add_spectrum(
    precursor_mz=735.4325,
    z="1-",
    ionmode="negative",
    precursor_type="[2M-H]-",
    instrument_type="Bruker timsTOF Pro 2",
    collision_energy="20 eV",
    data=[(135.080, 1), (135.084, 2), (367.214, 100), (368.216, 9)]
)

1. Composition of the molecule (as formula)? C21H28N4O2
2. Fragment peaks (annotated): 367.214 C21H27N4O2-
3. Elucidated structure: Cc1cc(C)c(OCC(=O)N2CCCC(c3n[nH]c(C4CC4)n3)C2)c(C)c1
